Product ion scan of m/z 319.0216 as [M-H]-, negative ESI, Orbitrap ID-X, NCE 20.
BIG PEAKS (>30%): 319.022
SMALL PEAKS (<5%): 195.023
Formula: C14H12N2O3S2
Smiles: CS(=O)(=O)c1ccc(Nc2nc(-c3ccoc3)cs2)cc1
